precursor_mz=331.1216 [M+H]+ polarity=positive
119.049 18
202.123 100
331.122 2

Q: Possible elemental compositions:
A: C18H19ClN2O2 (+2.5 ppm), C16H24ClO3P (-2.5 ppm), C24H14N2 (-4.2 ppm); 31 CHNOPSFCl formulas within 5 ppm
Q: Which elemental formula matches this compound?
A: C18H19ClN2O2
Q: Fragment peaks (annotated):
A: 202.123 C13H16NO+; 119.049 C8H7O+
Q: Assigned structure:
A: Cc1ccccc1C(=O)N1CCCC(Oc2ccncc2Cl)C1
Q: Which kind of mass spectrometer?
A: Orbitrap ID-X
Q: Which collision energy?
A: NCE 15
